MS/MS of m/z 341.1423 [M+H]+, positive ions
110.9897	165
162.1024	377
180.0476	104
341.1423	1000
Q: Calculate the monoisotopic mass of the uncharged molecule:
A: 340.1358
Q: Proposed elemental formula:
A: C18H20N4OS
Q: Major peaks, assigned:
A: 180.0476 C9H10NOS+, 162.1024 C9H12N3+, 110.9897 C5H3OS+
Q: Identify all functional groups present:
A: amide; pyridine; pyrrolidine; thiophene; imidazole
Q: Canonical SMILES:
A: c12ncccc1nc(CCC)n2C1CCN(C(=O)c2ccsc2)C1
Q: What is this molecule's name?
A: 3-{2-PROPYL-3H-IMIDAZO[4,5-B]PYRIDIN-3-YL}-1-(THIOPHENE-3-CARBONYL)PYRROLIDINE
Q: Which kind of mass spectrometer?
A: Orbitrap ID-X
Q: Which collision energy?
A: 20% (normalized)
